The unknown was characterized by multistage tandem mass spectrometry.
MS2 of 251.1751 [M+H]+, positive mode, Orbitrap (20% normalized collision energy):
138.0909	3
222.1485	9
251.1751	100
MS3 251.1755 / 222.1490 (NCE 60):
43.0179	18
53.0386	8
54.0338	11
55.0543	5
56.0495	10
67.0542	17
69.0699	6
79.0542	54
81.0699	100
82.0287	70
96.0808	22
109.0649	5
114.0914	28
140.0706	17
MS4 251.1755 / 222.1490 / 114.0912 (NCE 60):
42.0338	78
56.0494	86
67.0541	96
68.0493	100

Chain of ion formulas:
C14H23N2O2+, minus CH3N gives C13H20NO2+, minus C7H8O gives C6H12NO+
formula	C14H22N2O2
smiles	O=C(C1CC12CCNCC2)N1CC2CCC(C1)O2
